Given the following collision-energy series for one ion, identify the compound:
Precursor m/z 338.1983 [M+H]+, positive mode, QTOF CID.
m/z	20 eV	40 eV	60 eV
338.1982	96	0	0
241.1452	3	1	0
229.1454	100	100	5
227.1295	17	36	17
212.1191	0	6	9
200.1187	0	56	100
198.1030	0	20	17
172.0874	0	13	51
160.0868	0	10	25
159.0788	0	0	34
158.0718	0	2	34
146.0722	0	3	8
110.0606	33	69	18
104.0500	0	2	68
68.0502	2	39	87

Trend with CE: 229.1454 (C13H17N4+) dominant early, 200.1187 (C12H14N3+) dominant late.
Can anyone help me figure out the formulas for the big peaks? 229.1454 C13H17N4+; 227.1295 C13H15N4+; 200.1187 C12H14N3+; 198.1030 C12H12N3+; 172.0874 C10H10N3+; 160.0868 C9H10N3+; 158.0718 C9H8N3+; 110.0606 C6H8NO+. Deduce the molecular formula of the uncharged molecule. C19H23N5O. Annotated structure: Cc1noc(C)c1CN1CCCC(c2n[nH]c(-c3ccccc3)n2)C1.
